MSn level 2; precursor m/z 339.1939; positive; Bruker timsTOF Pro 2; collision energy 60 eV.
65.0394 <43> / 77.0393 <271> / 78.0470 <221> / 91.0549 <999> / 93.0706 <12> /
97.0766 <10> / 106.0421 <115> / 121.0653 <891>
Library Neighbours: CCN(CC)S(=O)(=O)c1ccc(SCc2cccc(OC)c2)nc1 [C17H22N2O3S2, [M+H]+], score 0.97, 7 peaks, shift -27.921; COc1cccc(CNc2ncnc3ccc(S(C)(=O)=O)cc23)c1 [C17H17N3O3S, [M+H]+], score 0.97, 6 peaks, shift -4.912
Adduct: [M+H]+
Neutral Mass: 338.1855
Formula: C18H22N6O
Fragments: 121.0653 C8H9O+; 91.0549 C7H7+; 77.0393 C6H5+
Groups: methoxy, tertiary amine, benzene ring, piperazine
Smiles: COc1cccc(CN2CCN(c3ccc4nncn4n3)C(C)C2)c1
